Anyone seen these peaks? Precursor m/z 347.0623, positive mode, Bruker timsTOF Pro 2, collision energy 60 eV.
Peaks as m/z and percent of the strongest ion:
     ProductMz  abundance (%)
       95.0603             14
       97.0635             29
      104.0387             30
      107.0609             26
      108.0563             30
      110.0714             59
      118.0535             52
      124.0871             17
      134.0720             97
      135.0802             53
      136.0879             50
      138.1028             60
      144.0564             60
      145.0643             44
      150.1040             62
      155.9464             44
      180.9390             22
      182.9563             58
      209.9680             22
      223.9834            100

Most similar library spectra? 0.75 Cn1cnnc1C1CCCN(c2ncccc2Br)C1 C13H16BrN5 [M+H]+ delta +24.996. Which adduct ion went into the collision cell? [M+H]+. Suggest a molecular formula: C14H15BrN6. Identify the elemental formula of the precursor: C14H16BrN6+. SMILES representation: Cn1cnnc1C1CCCN(c2ncc(Br)cc2C#N)C1.
